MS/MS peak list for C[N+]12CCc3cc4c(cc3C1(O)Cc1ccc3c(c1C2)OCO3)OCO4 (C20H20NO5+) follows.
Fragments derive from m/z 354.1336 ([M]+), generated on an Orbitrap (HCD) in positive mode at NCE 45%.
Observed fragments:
135.0440=0.08; 149.0596=0.40; 165.0545=0.17; 188.0706=0.91; 189.0783=1.00; 206.0811=0.19; 235.0756=0.07; 247.0753=0.13; 265.0860=0.07; 275.0704=0.22; 336.1228=0.10; 354.1333=0.34
